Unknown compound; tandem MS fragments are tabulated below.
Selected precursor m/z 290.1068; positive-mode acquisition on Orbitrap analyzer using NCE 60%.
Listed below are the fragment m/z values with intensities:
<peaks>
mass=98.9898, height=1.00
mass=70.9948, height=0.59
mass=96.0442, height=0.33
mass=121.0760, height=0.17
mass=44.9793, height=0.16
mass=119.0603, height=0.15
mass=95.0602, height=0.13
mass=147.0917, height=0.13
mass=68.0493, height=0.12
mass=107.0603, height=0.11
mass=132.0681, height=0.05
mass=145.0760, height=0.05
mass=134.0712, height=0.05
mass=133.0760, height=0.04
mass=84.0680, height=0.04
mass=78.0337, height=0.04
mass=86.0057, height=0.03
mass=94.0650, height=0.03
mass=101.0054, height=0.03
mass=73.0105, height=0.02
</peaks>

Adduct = [M+H]+
Neutral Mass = 289.0997
Formula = C13H15N5OS
Rdbe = 9
Smiles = Cc1nnsc1C(=O)N1CCN(c2ccccn2)CC1
